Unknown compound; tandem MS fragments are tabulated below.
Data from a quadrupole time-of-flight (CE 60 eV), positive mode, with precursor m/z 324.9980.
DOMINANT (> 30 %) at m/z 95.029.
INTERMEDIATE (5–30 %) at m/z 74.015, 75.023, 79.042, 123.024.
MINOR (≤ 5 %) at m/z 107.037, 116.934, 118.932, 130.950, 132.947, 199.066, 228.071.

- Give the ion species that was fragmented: [M+H]+
- Elemental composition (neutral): C13H10BrFN2O2
- SMILES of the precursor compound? Cn1cc(Br)c(=O)c(NC(=O)c2cccc(F)c2)c1
- Compound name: N-(5-bromo-1-methyl-4-oxo-1,4-dihydropyridin-3-yl)-3-fluorobenzamide
